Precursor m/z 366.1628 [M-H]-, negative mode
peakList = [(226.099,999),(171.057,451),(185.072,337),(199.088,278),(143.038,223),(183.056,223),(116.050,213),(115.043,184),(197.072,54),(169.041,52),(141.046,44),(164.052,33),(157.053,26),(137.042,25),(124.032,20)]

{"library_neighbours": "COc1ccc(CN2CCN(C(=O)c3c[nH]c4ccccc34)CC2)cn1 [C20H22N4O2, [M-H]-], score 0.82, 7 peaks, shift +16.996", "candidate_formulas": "C21H22FN3O2 (+1.3 ppm), C13H29N5O3S2 (-3.0 ppm), C10H26N9O2PS (+9.0 ppm); 61 CHNOPSFCl formulas within 10 ppm", "formula": "C21H22FN3O2", "groups": "amide, methoxy, tertiary amine, benzene ring, indole, piperazine, aryl fluoride", "smiles": "COc1ccc(CN2CCN(C(=O)c3c[nH]c4ccccc34)CC2)cc1F", "instrument": "Bruker timsTOF Pro 2", "collision_energy": "60 eV", "ccs": "199.1"}
